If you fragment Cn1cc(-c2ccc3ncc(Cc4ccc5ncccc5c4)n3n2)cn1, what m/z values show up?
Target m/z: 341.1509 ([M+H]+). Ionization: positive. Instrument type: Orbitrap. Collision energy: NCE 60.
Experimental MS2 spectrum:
large	142.065 [C10H8N+]
medium	212.093 [C11H10N5+]; 185.082; 171.067; 144.056
small	234.103; 211.086 [C11H9N5+]; 197.070 [C10H7N5+]; 166.065; 159.067; 158.071; 143.073 [C10H9N+]; 141.057 [C10H7N+]; 132.056 [C7H6N3+]; 115.054; 105.045
